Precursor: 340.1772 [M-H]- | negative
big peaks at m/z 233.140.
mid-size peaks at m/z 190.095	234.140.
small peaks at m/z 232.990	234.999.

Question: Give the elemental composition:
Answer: C18H23N5O2
Question: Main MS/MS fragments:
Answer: 233.140 C12H17N4O-
Question: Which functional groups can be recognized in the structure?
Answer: amide; pyrrolidine; pyrimidine
Question: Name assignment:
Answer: 6-[1-(4-methyl-1H-pyrrole-3-carbonyl)pyrrolidin-3-yl]-2-(pyrrolidin-1-yl)pyrimidin-4-ol
Question: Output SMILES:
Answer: Cc1c[nH]cc1C(=O)N1CCC(c2cc(O)nc(N3CCCC3)n2)C1
Question: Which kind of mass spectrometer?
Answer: Bruker timsTOF Pro 2
Question: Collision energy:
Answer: 40 eV
Question: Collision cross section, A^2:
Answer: 198.3
